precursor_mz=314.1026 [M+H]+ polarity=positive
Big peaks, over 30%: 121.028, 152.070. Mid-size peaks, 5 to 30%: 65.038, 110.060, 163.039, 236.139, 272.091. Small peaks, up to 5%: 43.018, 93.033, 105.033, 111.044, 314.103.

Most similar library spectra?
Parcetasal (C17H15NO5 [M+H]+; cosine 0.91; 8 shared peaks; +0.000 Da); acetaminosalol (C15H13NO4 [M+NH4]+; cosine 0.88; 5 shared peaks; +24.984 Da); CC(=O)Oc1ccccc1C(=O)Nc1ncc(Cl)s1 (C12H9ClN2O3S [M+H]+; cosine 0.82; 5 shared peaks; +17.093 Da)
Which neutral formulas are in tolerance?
C17H15NO5 (+1.0 ppm), C12H18F3NO3S (-2.0 ppm), C9H19N3O7S (+3.0 ppm), C10H13ClFN9 (-4.2 ppm); 21 CHNOPSFCl formulas within 5 ppm
Elemental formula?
C17H15NO5
In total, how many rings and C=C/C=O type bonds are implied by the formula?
11
Annotated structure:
CC(=O)Nc1ccc(OC(=O)c2ccccc2OC(C)=O)cc1
Which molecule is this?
Benorilate
Instrument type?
Orbitrap ID-X
Which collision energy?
stepped or merged NCE 15/20/60
